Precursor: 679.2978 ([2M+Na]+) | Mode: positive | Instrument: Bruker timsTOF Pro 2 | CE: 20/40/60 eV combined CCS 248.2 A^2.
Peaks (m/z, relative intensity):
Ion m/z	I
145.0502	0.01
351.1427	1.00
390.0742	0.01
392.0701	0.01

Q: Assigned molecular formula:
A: C17H20N4O3
Q: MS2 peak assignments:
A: 351.1427 C17H20N4NaO3+
Q: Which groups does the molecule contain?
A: imide; pyrazole
Q: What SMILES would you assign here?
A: Cn1cc(CC2CC(=O)N(Cc3noc4c3CCCC4)C2=O)cn1
